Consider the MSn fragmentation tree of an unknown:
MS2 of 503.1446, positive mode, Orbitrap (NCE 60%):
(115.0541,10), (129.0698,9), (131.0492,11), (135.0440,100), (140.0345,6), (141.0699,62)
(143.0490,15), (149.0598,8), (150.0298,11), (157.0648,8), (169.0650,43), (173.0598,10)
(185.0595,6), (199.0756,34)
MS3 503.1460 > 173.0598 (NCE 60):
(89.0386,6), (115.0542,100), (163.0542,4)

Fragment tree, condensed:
C27H23N2O8+ -(C16H14N2O6)-> C11H9O2+
1. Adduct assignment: [M+H-H2O]+
2. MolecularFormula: C27H24N2O9
3. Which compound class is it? Organoheterocyclic compounds / Benzodioxoles
4. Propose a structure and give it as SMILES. O=C(Oc1ccc([N+](=O)[O-])cc1)N1CCC(C(O)(c2ccc3c(c2)OCO3)c2ccc3c(c2)OCO3)CC1
